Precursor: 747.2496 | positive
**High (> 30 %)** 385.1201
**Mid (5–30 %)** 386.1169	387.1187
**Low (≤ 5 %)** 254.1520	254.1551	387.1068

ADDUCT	[2M+Na]+
FORMULA	C18H22N2O4S
SMILES	c1(NC(=O)Cc2cc(C)ccc2OC)cc(S(N)(=O)=O)cc(C)c1C
NAME	N-(2,3-dimethyl-5-sulfamoylphenyl)-2-(2-methoxy-5-methylphenyl)acetamide
INSTRUMENT	Bruker timsTOF Pro 2
COLLISION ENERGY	60 eV
CCS	269.2
